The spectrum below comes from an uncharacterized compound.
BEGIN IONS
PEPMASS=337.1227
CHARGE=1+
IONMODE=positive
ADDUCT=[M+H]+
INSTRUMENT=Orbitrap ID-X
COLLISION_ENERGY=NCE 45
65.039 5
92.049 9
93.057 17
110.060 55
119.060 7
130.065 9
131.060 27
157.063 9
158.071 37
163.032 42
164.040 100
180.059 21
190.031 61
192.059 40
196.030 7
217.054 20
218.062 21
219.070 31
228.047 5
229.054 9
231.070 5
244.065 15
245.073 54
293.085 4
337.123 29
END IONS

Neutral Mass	336.1157
Formula	C17H16N6S
Rdbe	13
Smiles	CCc1nc(Nc2cnn(Cc3ccccn3)c2)c2ccsc2n1
